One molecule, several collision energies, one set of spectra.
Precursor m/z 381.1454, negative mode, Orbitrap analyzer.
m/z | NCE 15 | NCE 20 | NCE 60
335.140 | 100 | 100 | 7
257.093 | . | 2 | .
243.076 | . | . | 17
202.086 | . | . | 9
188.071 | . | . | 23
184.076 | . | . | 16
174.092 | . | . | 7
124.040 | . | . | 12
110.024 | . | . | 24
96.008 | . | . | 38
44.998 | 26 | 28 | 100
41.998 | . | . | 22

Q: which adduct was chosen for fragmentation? [M+HCOO]-
What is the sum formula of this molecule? C20H20N2O3
Can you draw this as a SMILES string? Cc1cccc(NC(=O)CN2C(=O)C3C4C=CC(C5CC45)C3C2=O)c1
